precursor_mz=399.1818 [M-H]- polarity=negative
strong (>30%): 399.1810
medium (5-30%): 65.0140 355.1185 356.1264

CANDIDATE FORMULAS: C16H25F5N4O2 (-1.7 ppm), C17H21FN10O (+1.7 ppm), C24H24N4O2 (-2.1 ppm), C9H25F5N10S (-3.4 ppm), C17H24N10S (-3.8 ppm); 53 CHNOPSFCl formulas within 5 ppm
FORMULA: C24H24N4O2
SMILES: Cc1[nH]nc2c1C(c1cc(CO)cc(-c3ccccc3)c1)(C(C)C)C(C#N)=C(N)O2
NAME: SHIN1
INSTRUMENT: Orbitrap ID-X
COLLISION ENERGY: 20% (normalized)
